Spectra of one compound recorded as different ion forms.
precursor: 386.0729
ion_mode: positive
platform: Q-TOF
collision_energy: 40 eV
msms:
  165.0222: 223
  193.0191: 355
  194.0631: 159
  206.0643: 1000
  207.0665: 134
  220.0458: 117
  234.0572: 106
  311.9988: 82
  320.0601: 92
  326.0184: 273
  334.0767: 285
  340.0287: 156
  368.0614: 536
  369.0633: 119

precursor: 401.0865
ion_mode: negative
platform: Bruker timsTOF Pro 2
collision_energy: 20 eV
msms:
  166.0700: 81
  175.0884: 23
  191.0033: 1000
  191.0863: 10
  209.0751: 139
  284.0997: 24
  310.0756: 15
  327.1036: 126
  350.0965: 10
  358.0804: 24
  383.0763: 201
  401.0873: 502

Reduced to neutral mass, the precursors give 402.0922 from 386.0729 as [M+H-NH3]+; 402.0938 from 401.0865 as [M-H]-.
{"formula": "C17H18N6O2S2", "fragments": "from the [M-H]- precursor, 383.0763 C17H15N6OS2-; 209.0751 C10H13N2OS-; 191.0033 C7H3N4OS-; 166.0700 C9H12NS-", "smiles": "CC1CCc2c(sc(NC(=O)CSc3ncnc4[nH]cnc34)c2C(N)=O)C1", "name": "6-methyl-2-[2-(9H-purin-6-ylsulfanyl)acetamido]-4,5,6,7-tetrahydro-1-benzothiophene-3-carboxamide"}
